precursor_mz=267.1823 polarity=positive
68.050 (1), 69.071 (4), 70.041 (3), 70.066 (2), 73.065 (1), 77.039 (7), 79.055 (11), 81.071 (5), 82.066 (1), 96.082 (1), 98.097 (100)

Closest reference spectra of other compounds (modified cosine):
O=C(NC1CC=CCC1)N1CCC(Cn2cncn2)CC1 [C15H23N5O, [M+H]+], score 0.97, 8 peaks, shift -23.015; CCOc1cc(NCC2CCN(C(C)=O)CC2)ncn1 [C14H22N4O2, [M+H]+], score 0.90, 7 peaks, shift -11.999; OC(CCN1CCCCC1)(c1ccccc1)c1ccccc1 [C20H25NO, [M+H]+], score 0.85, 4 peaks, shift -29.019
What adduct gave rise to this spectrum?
[M+H]+
What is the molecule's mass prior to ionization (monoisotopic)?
266.1743
Which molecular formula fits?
C13H22N4O2
Formula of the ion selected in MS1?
C13H23N4O2+
Main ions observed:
98.097 C6H12N+; 81.071 C6H9+; 79.055 C6H7+; 77.039 C6H5+; 69.071 C5H9+
Give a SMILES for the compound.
CC(C)C(O)C(=O)N1CCC(Cn2cncn2)CC1
Compound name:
(2S)-2-hydroxy-3-methyl-1-{4-[(1H-1,2,4-triazol-1-yl)methyl]piperidin-1-yl}butan-1-one
Which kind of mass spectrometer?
Bruker timsTOF Pro 2
Which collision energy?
60 eV
Collision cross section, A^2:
163.6
